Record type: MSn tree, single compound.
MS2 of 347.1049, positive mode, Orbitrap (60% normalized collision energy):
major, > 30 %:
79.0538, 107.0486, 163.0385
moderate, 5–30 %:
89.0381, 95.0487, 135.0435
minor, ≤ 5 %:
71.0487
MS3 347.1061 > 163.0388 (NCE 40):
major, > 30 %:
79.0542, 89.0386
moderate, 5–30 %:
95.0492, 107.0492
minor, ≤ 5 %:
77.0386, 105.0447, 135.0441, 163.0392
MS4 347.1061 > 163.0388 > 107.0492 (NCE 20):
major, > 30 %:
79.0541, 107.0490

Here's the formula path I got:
C17H19N2O4S+ -(C8H12N2OS)-> C9H7O3+ -(C2O2)-> C7H7O+
adduct	[M+H]+
formula	C17H18N2O4S
smiles	O=C(O)Cc1cccc(C(=O)Nc2ncc(CC3CCCO3)s2)c1
